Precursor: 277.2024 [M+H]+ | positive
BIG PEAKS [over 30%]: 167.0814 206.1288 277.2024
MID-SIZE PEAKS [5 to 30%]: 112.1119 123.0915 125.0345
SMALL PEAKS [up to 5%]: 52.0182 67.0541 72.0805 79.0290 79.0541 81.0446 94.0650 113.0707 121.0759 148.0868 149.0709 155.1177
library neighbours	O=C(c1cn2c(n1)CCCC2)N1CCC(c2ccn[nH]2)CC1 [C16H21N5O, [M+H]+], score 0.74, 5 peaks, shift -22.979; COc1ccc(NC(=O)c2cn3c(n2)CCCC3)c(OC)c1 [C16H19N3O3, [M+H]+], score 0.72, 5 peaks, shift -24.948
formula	C15H24N4O
precursor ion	C15H25N4O+
neutral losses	C4H9N (pyrrolidine) to 206.1288
smiles	CC(CNC(=O)c1ncc2n1CCCC2)N1CCCC1
instrument	Orbitrap ID-X, MSn scans merged into one pseudo-MS2
collision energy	stepped or merged NCE 15/20/30/40/60
